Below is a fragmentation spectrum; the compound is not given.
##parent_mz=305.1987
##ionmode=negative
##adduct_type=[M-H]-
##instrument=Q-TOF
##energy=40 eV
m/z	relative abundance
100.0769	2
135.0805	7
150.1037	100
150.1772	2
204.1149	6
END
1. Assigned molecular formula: C16H26N4O2
2. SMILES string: CC(C)(C)C(=O)NCCC(=O)Nc1cnc(C(C)(C)C)nc1
